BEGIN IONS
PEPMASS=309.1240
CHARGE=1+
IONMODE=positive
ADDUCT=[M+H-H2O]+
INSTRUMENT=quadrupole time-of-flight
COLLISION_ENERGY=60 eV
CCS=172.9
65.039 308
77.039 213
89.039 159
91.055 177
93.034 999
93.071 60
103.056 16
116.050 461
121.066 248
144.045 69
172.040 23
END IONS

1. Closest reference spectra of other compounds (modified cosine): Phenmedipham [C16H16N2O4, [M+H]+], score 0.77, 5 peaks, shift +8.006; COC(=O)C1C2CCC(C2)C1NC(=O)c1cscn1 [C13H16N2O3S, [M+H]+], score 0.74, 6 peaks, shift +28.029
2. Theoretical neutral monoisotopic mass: 326.1267
3. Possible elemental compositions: C18H24ClFS (+0.5 ppm), C18H18N2O4 (+1.9 ppm), C14H24ClFO5 (-7.2 ppm), C16H17F3N2O2 (+9.4 ppm); 55 CHNOPSFCl formulas within 10 ppm
4. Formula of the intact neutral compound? C18H18N2O4
5. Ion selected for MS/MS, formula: C18H17N2O3+
6. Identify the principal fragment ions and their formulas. 144.045 C9H6NO+; 121.066 C8H9O+; 116.050 C8H6N+; 93.034 C6H5O+; 91.055 C7H7+; 89.039 C7H5+; 77.039 C6H5+; 65.039 C5H5+
7. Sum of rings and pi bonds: 11
8. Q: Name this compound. 3-(2-phenyl-1,3-oxazole-4-amido)bicyclo[2.2.1]heptane-2-carboxylic acid
9. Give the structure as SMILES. O=C(NC1C2CCC(C2)C1C(=O)O)c1coc(-c2ccccc2)n1
